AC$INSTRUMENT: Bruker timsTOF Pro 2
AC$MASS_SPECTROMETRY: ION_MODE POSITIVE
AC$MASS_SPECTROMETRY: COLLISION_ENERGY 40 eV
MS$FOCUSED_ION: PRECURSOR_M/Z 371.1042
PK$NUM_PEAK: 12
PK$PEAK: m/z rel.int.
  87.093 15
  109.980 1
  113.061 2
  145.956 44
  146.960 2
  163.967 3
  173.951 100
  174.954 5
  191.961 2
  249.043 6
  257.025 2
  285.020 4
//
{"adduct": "[M+H]+", "neutral_mass": "370.0963", "formula": "C16H20Cl2N4O2", "fragments": "285.020 C12H11Cl2N2O2+; 249.043 C12H10ClN2O2+; 173.951 C6H2Cl2NO+; 145.956 C5H2Cl2N+; 87.093 C4H11N2+", "smiles": "O=C(c1ncc(Cl)cc1Cl)N1CCCC(C(=O)N2CCNCC2)C1"}
